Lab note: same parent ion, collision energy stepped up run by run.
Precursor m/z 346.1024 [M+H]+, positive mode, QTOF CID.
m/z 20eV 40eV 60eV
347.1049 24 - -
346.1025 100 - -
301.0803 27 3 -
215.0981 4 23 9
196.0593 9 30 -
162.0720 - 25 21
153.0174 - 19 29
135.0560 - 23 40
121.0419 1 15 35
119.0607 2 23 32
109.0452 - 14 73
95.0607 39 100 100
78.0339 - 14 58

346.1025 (C17H17FN3O2S+) is most intense at low collision energy but is overtaken by 95.0607 (C5H7N2+) at high collision energy.
Annotate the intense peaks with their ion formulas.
301.0803 C16H14FN2OS+, 196.0593 C10H11FNS+, 162.0720 C10H9FN+, 153.0174 C8H6FS+, 119.0607 C7H7N2+, 109.0452 C7H6F+, 95.0607 C5H7N2+, 78.0339 C5H4N+
Formula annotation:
C17H16FN3O2S
Structure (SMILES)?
O=C(Nc1ccccn1)C1CSC(Cc2ccccc2F)C(=O)N1
